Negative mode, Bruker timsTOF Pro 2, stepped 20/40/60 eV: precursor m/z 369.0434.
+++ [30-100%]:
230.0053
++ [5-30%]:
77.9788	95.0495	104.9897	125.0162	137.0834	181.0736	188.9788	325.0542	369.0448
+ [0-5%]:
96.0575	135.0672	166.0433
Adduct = [M-H]-
Neutral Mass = 370.0503
Precursor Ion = C14H14ClN4O4S-
Fragments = 230.0053 C9H9ClNO2S-; 188.9788 C7H6ClO2S-; 181.0736 C7H9N4O2-; 137.0834 C6H9N4-; 125.0162 C7H6Cl-
Formula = C14H15ClN4O4S
Rdbe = 9
Groups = carboxylic acid; sulfonamide; benzene ring; aryl chloride
Smiles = Cc1nnc2n1CC(C(=O)O)N(S(=O)(=O)Cc1ccc(Cl)cc1)C2
Name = 7-[(4-chlorophenyl)methanesulfonyl]-3-methyl-5H,6H,7H,8H-[1,2,4]triazolo[4,3-a]pyrazine-6-carboxylic acid
